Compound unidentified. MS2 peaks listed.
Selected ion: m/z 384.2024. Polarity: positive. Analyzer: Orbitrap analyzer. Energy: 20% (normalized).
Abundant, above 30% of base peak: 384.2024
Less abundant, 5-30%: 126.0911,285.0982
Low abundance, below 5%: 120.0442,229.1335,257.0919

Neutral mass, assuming [M+H]+: 384.2024 - 1.0073 = 383.1951 Da.
Even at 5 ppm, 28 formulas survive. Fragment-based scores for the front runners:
C12H29N7O5S +0.1 ppm, 88%
C15H26ClN9O +0.6 ppm, 100%
C14H26N9O2P +1.1 ppm, 100%
C20H25N5O3 -1.6 ppm, 100%
C11H27FN9O3P -1.9 ppm, 88%
Candidate C20H25N5O3 preferred (-1.6 ppm, RDBE 11); candidates such as C15H26ClN9O achieve the same coverage only with more heteroatom kinds.
Explained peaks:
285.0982 C14H13N4O3+, loss of C6H13N
229.1335 C14H17N2O+, loss of C6H9N3O2
126.0911 C7H12NO+, loss of C13H14N4O2
120.0442 C7H6NO+, loss of C13H20N4O2
Observed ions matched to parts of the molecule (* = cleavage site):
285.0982 *C(=O)c1ccc(NC(=O)c2cn(C3CCOC3)nn2)cc1
126.0911 *C(=O)N1CCCCCC1
Spectrum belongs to N-[4-(azepane-1-carbonyl)phenyl]-1-(oxolan-3-yl)-1H-1,2,3-triazole-4-carboxamide (C20H25N5O3); structure given as O=C(Nc1ccc(C(=O)N2CCCCCC2)cc1)c1cn(C2CCOC2)nn1.
